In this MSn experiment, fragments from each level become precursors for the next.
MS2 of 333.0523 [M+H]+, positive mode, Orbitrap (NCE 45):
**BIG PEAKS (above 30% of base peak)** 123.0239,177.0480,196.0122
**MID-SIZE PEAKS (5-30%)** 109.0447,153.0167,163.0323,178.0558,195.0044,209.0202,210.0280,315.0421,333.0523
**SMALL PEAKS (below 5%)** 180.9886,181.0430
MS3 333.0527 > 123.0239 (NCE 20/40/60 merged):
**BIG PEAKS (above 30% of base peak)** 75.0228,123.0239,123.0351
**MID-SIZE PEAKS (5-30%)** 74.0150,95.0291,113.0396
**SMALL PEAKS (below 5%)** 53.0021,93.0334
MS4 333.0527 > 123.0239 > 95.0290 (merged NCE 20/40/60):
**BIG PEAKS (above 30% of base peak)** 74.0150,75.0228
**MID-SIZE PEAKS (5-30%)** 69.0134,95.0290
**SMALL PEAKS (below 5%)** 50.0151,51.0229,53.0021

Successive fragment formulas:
C16H14FN2OS2+ -(C9H10N2S2)-> C7H4FO+ -(CO)-> C6H4F+
Which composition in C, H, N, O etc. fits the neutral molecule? C16H13FN2OS2. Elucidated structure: Cc1sc2ncnc(SCC(=O)c3ccccc3F)c2c1C.
